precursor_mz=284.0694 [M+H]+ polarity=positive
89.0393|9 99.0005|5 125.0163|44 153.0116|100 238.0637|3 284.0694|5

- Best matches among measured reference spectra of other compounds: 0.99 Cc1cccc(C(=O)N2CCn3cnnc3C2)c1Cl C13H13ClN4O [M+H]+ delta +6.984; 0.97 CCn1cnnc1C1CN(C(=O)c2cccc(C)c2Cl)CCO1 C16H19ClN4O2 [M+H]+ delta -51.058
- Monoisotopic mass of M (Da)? 283.0611
- Candidate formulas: C13H14ClNO4 (+3.5 ppm), C11H10F5NO2 (-3.7 ppm), C19H9NO2 (-4.3 ppm), C7H12F2N5O3P (-8.7 ppm); 40 CHNOPSFCl formulas within 10 ppm
- MolecularFormula: C13H14ClNO4
- Precursor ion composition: C13H15ClNO4+
- Main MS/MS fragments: 153.0116 C8H6ClO+, 125.0163 C7H6Cl+, 89.0393 C7H5+
- Chemical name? 4-(4-chloro-3-methylbenzoyl)morpholine-2-carboxylic acid
- 2D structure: C(=O)(O)C1CN(C(=O)c2ccc(Cl)c(C)c2)CCO1
- Instrument: Bruker timsTOF Pro 2
- Collision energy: stepped 20/40/60 eV
- Collision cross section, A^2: 161.5
